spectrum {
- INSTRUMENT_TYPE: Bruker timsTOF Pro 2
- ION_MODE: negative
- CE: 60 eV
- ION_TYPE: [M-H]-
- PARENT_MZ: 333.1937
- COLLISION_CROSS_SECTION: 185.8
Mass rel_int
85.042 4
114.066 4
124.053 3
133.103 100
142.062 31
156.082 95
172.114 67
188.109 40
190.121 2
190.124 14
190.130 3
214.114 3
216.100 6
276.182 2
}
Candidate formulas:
C17H26N4O3 (+1.5 ppm), C15H28F2N4S (+2.1 ppm), C13H22N10O (+9.5 ppm); 20 CHNOPSFCl formulas within 10 ppm
Which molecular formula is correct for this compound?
C17H26N4O3
Connectivity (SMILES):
CNC(=O)NCCNC(=O)CNC(=O)c1ccc(C(C)(C)C)cc1
